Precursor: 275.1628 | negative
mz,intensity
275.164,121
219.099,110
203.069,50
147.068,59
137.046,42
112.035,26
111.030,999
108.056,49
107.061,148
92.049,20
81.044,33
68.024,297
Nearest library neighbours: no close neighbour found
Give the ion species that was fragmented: [M-H]-
Neutral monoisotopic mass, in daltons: 276.1699
Candidate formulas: C13H20N6O (+0.8 ppm), C18H22F2 (+4.1 ppm), C8H20F4N6 (+5.5 ppm), C12H25ClN4O (-5.8 ppm); 12 CHNOPSFCl formulas within 10 ppm
State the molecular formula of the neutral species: C13H20N6O
Fragment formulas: 111.030 C3H3N4O-; 107.061 C6H7N2-; 68.024 C2H2N3-
Q: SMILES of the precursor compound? Cc1nn(C(C)(C)C)cc1C(C)NC(=O)c1c[nH]nn1
Instrument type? Bruker timsTOF Pro 2
Collision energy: 40 eV
CCS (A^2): 176.7
